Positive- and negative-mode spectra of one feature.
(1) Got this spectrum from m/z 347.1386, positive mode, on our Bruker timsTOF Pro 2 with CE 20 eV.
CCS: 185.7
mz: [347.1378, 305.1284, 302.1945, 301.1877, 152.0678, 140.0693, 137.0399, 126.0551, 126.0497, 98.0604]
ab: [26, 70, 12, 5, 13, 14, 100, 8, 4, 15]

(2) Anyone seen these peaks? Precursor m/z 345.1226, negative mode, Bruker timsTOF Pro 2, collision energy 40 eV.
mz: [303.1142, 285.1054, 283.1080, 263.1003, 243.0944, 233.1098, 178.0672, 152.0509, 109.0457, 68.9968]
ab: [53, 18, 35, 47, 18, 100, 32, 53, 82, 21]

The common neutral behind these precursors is 346.1313 from 347.1386 as [M+H]+, 346.1299 from 345.1226 as [M-H]-.
Molecular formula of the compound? C16H18F4N2O2
Major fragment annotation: from the [M-H]- precursor, 303.1142 C14H15F4N2O-; 263.1003 C14H13F2N2O-; 233.1098 C13H14FN2O-; 178.0672 C10H9FNO-; 109.0457 C7H6F-
Assigned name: N-[1-acetyl-6-(trifluoromethyl)piperidin-3-yl]-5-fluoro-2-methylbenzamide
Candidate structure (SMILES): CC(=O)N1CC(NC(=O)c2cc(F)ccc2C)CCC1C(F)(F)F
